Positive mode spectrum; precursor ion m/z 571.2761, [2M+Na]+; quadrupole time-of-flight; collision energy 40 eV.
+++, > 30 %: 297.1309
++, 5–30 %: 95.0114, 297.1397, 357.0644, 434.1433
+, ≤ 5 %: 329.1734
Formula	C14H18N4O2
Fragments	95.0114 C3H4NaO2+
Smiles	O=C(CC1(O)CCCCC1)Nc1ccc2[nH]nnc2c1
